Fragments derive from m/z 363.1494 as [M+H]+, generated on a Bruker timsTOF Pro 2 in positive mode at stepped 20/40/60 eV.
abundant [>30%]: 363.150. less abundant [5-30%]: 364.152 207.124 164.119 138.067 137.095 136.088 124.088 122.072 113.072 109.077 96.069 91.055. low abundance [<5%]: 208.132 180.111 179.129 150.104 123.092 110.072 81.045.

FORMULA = C17H22N4O3S
SMILES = Cc1cc(N2CCCC(NS(=O)(=O)Cc3ccccc3)C2=O)n(C)n1
